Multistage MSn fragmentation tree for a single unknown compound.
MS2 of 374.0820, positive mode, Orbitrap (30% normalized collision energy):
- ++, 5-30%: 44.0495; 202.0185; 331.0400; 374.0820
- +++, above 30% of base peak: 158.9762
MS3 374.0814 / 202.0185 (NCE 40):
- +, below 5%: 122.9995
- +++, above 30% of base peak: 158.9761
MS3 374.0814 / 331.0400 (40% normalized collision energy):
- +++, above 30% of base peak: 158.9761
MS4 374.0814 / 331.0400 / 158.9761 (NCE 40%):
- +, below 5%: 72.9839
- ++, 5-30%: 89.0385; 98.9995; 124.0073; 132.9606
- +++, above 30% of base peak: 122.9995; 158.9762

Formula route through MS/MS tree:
C19H18Cl2N3O+, minus C2H5N gives C17H13Cl2N2O+, minus C10H8N2O gives C7H5Cl2+
Q: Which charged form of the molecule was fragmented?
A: [M+H]+
Q: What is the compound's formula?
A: C19H17Cl2N3O
Q: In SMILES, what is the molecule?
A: c1(C2CC(=O)N(C)C2)nc2ccccc2n1Cc1ccc(Cl)c(Cl)c1
